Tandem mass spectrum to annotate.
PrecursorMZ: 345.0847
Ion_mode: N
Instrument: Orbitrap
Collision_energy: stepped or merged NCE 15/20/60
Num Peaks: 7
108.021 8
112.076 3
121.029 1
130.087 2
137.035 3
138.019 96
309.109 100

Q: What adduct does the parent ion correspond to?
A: [M+Cl]-
Q: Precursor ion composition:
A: C14H18ClN2O6-
Q: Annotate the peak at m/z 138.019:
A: C6H4NO3-
Q: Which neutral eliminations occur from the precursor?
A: ClH (hydrogen chloride) to 309.109
Q: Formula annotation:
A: C14H18N2O6
Q: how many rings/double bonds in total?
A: 7
Q: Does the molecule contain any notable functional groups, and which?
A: carboxylic acid; amide; nitro; benzene ring
Q: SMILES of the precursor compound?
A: CC(C)(CCC(=O)O)NC(=O)COc1ccc([N+](=O)[O-])cc1
